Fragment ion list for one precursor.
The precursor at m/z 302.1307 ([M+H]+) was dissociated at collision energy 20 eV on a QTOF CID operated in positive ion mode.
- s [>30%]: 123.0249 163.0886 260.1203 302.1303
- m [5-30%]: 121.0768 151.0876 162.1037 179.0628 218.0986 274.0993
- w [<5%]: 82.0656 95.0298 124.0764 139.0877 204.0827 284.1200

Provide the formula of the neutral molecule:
C16H16FN3O2
SMILES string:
Cc1nnc(C23CCC2CCN3C(=O)c2ccccc2F)o1
